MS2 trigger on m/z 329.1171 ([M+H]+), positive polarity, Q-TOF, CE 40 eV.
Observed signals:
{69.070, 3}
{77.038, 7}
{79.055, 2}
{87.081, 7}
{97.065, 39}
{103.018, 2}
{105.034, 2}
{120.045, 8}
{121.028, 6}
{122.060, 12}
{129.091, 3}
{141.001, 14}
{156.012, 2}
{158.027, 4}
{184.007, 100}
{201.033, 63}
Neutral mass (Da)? 328.1093
Formulas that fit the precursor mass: C14H17F5O3 (+0.1 ppm), C14H20N2O5S (+1.6 ppm), C14H20F4O2S (-6.7 ppm); 67 CHNOPSFCl formulas within 10 ppm
Which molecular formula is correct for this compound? C14H20N2O5S
Formula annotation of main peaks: 201.033 C7H9N2O3S+, 184.007 C7H6NO3S+, 141.001 C6H5O2S+, 122.060 C7H8NO+, 97.065 C6H9O+
Diagnostic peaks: 77.038 = phenyl
Known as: methyl 3-methyl-3-[(4-sulfamoylphenyl)formamido]pentanoate
Report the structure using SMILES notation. CCC(C)(CC(=O)OC)NC(=O)c1ccc(S(N)(=O)=O)cc1
